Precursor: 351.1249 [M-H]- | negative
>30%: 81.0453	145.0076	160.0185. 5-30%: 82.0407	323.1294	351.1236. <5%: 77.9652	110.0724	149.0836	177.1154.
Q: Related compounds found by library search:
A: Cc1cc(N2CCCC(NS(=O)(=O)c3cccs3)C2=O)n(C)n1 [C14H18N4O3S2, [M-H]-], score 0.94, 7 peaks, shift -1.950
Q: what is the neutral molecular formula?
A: C14H20N6O3S
Q: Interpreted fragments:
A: 160.0185 C4H6N3O2S-, 145.0076 C4H5N2O2S-, 81.0453 C4H5N2-
Q: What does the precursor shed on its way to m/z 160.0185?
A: C10H13N3O
Q: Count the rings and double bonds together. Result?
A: 8
Q: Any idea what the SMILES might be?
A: CCn1nccc1N1CCCC(NS(=O)(=O)c2ccnn2C)C1=O
Q: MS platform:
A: Bruker timsTOF Pro 2
Q: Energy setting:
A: 40 eV
Q: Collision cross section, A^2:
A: 176.8
